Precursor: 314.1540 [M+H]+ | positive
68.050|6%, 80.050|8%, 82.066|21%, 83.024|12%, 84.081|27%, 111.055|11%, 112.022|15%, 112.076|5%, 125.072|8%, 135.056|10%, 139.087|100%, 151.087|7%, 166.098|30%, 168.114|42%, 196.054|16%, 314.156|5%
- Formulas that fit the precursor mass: C12H17F2N7O (+1.5 ppm), C14H23N3O3S (+2.3 ppm), C12H20FN7S (-5.7 ppm), C11H25Cl2N5O (+9.9 ppm); 33 CHNOPSFCl formulas within 10 ppm
- Assigned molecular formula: C14H23N3O3S
- For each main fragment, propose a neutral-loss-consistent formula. 168.114 C8H14N3O+; 166.098 C8H12N3O+; 139.087 C7H11N2O+; 84.081 C5H10N+; 82.066 C5H8N+
- Any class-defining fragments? 84.081 = tetrahydropyridinium (piperidine type)
- Structure, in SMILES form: Cc1noc(C2CCCN(S(=O)(=O)CCC3CCC3)C2)n1
- Instrument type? Bruker timsTOF Pro 2
- Collision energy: 40 eV
- CCS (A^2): 171.9
